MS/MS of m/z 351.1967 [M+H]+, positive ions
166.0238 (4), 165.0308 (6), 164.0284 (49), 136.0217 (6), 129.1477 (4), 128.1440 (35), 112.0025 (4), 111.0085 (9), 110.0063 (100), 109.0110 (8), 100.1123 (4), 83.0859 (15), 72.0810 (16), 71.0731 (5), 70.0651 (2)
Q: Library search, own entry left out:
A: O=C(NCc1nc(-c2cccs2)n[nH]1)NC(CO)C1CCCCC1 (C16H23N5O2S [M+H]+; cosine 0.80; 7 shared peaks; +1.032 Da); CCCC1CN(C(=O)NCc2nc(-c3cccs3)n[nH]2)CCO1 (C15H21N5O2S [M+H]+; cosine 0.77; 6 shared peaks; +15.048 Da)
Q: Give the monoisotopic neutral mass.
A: 350.1889
Q: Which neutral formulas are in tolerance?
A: C16H26N6OS (+1.6 ppm), C21H28F2S (+4.1 ppm), C15H30N2O5S (+5.4 ppm), C12H26N6O6 (-5.6 ppm), C18H26F4O2 (+7.2 ppm); 40 CHNOPSFCl formulas within 10 ppm
Q: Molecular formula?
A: C16H26N6OS
Q: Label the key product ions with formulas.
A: 164.0284 C7H6N3S+; 128.1440 C8H18N+; 100.1123 C6H14N+; 83.0859 C6H11+; 72.0810 C4H10N+; 71.0731 C4H9N+
Q: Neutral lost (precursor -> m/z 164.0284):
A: C9H21N3O
Q: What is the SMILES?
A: CC(C)CC(CN(C)C)NC(=O)NCc1nc(-c2cccs2)n[nH]1
Q: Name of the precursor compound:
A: 3-[1-(dimethylamino)-4-methylpentan-2-yl]-1-{[3-(thiophen-2-yl)-1H-1,2,4-triazol-5-yl]methyl}urea
Q: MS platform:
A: Bruker timsTOF Pro 2
Q: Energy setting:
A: 60 eV
Q: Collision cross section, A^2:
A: 185.3
